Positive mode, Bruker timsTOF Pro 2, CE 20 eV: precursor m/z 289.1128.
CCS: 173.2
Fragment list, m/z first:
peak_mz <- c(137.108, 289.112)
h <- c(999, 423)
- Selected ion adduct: [M+H]+
- Write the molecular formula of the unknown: C14H16N4OS
- What's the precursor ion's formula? C14H17N4OS+
- Which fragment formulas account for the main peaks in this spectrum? 137.108 C8H13N2+
- Anyone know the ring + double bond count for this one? 9
- Any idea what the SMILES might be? Cc1nn(C)c(C)c1C(C)c1nc(-c2ccsc2)no1
